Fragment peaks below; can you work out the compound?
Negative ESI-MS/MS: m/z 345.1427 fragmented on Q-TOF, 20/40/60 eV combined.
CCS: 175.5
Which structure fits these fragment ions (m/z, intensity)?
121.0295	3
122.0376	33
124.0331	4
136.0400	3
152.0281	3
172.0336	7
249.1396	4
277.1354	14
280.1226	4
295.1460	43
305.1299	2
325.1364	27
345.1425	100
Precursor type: [M-H]-. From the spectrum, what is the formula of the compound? C19H20F2N2O2. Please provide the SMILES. c1(CCNCc2ccc(OC(F)F)c(OC)c2)c[nH]c2ccccc12. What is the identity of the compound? {[4-(difluoromethoxy)-3-methoxyphenyl]methyl}[2-(1H-indol-3-yl)ethyl]amine.
